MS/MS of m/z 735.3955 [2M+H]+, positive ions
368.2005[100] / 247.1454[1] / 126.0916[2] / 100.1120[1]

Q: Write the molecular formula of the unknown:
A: C18H29N3O3S
Q: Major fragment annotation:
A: 368.2005 C18H30N3O3S+
Q: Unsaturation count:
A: 6
Q: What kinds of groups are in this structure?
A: sulfonamide, urea, benzene ring
Q: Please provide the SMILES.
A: C1CCCN(C(=O)NCc2ccc(S(=O)(=O)N(CC)CC)cc2)CC1
Q: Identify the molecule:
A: N-{[4-(diethylsulfamoyl)phenyl]methyl}azepane-1-carboxamide
Q: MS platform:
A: Bruker timsTOF Pro 2
Q: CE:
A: 40 eV
Q: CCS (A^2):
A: 266.1
